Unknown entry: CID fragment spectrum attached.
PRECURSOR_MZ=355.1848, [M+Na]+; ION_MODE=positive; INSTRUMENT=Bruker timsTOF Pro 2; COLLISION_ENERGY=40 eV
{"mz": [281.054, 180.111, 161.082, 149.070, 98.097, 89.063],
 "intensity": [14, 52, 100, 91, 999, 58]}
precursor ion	C16H24N6NaO2+
formula	C16H24N6O2
rdbe	8
groups	urea; pyrazole
smiles	CCCn1cc(NC(=O)N2CCCCCC2c2noc(C)n2)cn1
